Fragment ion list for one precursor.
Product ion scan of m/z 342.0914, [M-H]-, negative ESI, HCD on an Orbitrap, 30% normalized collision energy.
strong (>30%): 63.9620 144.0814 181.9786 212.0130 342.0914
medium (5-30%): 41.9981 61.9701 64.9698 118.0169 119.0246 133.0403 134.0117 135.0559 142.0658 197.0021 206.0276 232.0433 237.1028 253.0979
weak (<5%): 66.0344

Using [M-H]-, the arithmetic 342.0914 + 1.0073 gives 343.0987 Da for M.
Within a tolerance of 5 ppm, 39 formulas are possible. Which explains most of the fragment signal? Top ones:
C17H17N3O3S -1.1 ppm, 100%
C11H18N7O2PS +1.9 ppm, 68%
C9H19ClFN7O2S -2.0 ppm, 95%
C10H14FN9O2S +3.4 ppm, 68%
C14H18FN3O4S -4.5 ppm, 94%
Note: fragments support C17H17N3O3S best. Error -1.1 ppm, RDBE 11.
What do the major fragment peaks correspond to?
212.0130 C7H6N3O3S-, loss of C10H10
197.0021 C7H5N2O3S-, loss of C10H11N
181.9786 C6H2N2O3S-, loss of C11H14N
144.0814 C10H10N-, loss of C7H6N2O3S
135.0559 C7H7N2O-, loss of C10H9NO2S
133.0403 C7H5N2O-, loss of C10H11NO2S
119.0246 C6H3N2O-, loss of C11H13NO2S
118.0169 C6H2N2O-, loss of C11H14NO2S
63.9620 O2S-, loss of C17H16N3O
Pieces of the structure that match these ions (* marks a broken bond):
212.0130 *NS(=O)(=O)c1cnc2onc(C)c2c1
197.0021 *S(=O)(=O)c1cnc2onc(C)c2c1
181.9786 *c1noc2ncc(S(*)(=O)=O)cc12
144.0814 *NC1CCc2cc(C)ccc21
The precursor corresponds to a C17H17N3O3S species with structure Cc1ccc2c(c1)CCC2NS(=O)(=O)c1cnc2onc(C)c2c1.
